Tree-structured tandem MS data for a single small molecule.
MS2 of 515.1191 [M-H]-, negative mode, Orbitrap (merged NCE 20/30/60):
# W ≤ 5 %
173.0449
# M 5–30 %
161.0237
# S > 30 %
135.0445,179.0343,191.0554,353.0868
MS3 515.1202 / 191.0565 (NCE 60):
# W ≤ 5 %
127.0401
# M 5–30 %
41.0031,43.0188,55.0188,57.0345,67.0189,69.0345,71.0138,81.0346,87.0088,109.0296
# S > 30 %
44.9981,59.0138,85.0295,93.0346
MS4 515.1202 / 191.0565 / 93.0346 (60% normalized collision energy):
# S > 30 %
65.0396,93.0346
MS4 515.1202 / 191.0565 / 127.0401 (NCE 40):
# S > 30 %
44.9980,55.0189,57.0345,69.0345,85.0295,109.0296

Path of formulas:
C25H23O12-, minus C18H12O6 gives C7H11O6-, minus CH6O5 gives C6H5O-
C25H23O12-, minus C18H12O6 gives C7H11O6-, minus CH4O3 gives C6H7O3-
1. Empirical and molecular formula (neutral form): C25H24O12
2. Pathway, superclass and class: Shikimates and Phenylpropanoids / Phenylpropanoids (C6-C3)
3. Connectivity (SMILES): C1C(OC(=O)C=Cc2ccc(O)c(O)c2)C(O)C(OC(=O)C=Cc2ccc(O)c(O)c2)CC1(O)C(=O)O
4. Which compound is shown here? Dicaffeoylquinic acid
